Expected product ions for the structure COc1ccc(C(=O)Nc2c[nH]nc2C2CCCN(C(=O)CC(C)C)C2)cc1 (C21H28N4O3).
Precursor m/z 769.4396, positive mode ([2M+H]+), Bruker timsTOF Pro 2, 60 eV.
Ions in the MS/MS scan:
<peaks>
MZ: 135.0443 abundance: 1.00 ann: C8H7O2+
MZ: 301.1790 abundance: 0.17
MZ: 136.0711 abundance: 0.15
MZ: 283.1568 abundance: 0.14 ann: C16H19N4O+
MZ: 107.0512 abundance: 0.10
</peaks>
